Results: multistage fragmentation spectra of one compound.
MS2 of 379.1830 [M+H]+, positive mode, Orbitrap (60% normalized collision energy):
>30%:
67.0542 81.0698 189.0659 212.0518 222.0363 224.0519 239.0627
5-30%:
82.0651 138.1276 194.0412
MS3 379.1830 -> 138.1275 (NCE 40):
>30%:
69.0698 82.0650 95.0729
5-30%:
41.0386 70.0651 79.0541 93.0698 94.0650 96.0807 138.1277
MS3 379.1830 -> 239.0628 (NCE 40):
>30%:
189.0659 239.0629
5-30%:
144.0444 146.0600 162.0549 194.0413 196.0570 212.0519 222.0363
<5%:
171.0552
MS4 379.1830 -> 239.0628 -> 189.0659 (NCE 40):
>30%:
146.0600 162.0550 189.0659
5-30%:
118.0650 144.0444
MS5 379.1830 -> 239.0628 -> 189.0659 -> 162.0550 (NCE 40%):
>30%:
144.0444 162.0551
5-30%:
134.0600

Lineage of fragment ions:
C20H25F2N2O3+ -(C11H9F2NO3)-> C9H16N+
C20H25F2N2O3+ -(C9H16O)-> C11H9F2N2O2+ -(CF2)-> C10H9N2O2+ -(CHN)-> C9H8NO2+
- MolecularFormula: C20H24F2N2O3
- Name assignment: HPGDS inhibitor 2
- Deduced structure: OC(C)(C)C1CCC(NC(=O)c2cnc3cc(OC(F)F)ccc3c2)CC1
